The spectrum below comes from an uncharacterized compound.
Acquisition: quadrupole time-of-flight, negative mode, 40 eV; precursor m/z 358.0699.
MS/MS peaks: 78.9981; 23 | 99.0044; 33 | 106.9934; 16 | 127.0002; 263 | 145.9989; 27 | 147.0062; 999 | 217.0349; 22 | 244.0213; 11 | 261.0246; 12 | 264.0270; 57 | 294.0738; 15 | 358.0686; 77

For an [M-H]- ion, the uncharged species has mass 358.0699 + 1.0073 = 359.0772 Da.
Candidates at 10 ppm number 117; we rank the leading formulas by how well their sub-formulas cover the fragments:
C11H14ClF4N5O2 -0.1 ppm, 100%
C10H14F4N5O3P +0.4 ppm, 100%
C19H12F3NO3 +0.7 ppm, 100%
C9H10F5N7O3 +1.8 ppm, 100%
C17H17N3O2S2 +2.7 ppm, 100%
Candidates C19H12F3NO3 and C9H10F5N7O3 explain the spectrum equally; C19H12F3NO3 is correct (+0.7 ppm, RDBE 13).
Diagnostic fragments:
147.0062 C6H2F3O-, loss of C13H9NO2
127.0002 C6HF2O-, loss of C13H10FNO2
99.0044 C5HF2-, loss of C14H10FNO3
Taken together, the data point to O=C(Nc1ccccc1Oc1ccccc1)c1cc(F)c(F)c(O)c1F (C19H12F3NO3).
